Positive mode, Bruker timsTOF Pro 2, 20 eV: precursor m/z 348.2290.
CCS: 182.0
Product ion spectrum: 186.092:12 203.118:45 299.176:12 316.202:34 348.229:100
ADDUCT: [M+H]+
FORMULA: C19H29N3O3
FRAGMENTS: 316.202 C18H26N3O2+, 299.176 C18H23N2O2+, 203.118 C12H15N2O+
NEUTRAL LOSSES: CH4O (methanol) to 316.202
SMILES: COC1(CNC2CCCN(c3ccccc3C(N)=O)C2)CCOCC1
NAME: 2-(3-{[(4-methoxyoxan-4-yl)methyl]amino}piperidin-1-yl)benzamide
